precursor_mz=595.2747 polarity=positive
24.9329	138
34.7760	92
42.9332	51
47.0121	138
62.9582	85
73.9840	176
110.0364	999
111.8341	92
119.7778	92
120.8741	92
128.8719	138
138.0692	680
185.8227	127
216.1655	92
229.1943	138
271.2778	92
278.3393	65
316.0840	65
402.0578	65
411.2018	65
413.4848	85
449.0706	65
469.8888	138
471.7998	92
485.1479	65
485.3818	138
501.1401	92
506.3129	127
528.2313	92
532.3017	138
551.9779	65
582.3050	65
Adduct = [2M+Na]+
Neutral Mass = 286.1430
Formula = C15H18N4O2
Fragments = 110.0364 C4H4N3O+
Rdbe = 9
Smiles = CCn1cc(NC(=O)NC2COc3ccccc3C2)cn1
Name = 1-(3,4-dihydro-2H-1-benzopyran-3-yl)-3-(1-ethyl-1H-pyrazol-4-yl)urea
Instrument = Bruker timsTOF Pro 2
Collision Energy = 60 eV
Ccs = 290.1
